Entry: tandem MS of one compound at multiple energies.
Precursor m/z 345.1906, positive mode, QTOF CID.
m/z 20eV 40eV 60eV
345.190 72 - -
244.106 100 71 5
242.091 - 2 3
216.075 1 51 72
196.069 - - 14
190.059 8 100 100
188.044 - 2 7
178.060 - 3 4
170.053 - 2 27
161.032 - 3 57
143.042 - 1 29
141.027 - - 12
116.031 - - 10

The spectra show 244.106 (C11H13F3N3+) as the strongest signal at low energy, with 190.059 (C7H7F3N3+) taking its place at high energy.
Question: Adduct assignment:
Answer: [M+H]+
Question: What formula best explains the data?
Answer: C16H23F3N4O
Question: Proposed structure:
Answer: Cc1cc(C(F)(F)F)nc(N2CCC(NC3CCOCC3)CC2)n1
